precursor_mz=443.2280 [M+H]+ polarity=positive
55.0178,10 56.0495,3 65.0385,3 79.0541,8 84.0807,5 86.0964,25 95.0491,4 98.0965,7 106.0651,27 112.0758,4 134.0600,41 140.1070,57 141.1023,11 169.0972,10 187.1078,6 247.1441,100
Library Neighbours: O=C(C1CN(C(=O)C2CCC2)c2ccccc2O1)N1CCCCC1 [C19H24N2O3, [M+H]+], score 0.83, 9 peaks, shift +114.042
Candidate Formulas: C11H30F4N10O2S (-0.6 ppm), C24H37ClFO2P (+0.8 ppm), C23H30N4O5 (-2.0 ppm), C13H31ClF4N8O2 (+2.9 ppm); 66 CHNOPSFCl formulas within 5 ppm
Formula: C23H30N4O5
Fragments: 247.1441 C14H19N2O2+; 140.1070 C8H14NO+; 134.0600 C8H8NO+
Groups: amide, imide, urea, benzene ring, piperidine
Smiles: N1C(=O)N(CC(=O)N2CC(C(=O)N3CCCCC3)Oc3ccccc32)C(=O)C1(CC)CC
Instrument: Orbitrap ID-X, MSn scans merged into one pseudo-MS2
Collision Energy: NCE 20/30/40/60 merged
